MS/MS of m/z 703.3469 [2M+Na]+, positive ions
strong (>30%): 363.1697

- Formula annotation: C20H24N2O3
- Precursor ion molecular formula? C40H48N4NaO6+
- MS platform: Bruker timsTOF Pro 2
- Energy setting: 40 eV
- Collision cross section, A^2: 267.9
